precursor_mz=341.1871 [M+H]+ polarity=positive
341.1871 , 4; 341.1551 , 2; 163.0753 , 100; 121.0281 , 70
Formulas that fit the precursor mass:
C15H27F3N2OS (+0.6 ppm), C10H25FN8O2S (-2.1 ppm), C20H24N2O3 (+3.3 ppm), C11H29N6O2PS (-3.6 ppm), C15H30FO5P (-4.9 ppm); 21 CHNOPSFCl formulas within 5 ppm
Formula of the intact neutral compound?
C20H24N2O3
Inferred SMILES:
CC(C)Oc1ccc(C(=O)Nc2ccccc2N2CCOCC2)cc1
Identified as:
4-isopropoxy-N-[2-(4-morpholinyl)phenyl]benzamide
MS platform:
Orbitrap ID-X
Collision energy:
NCE 30
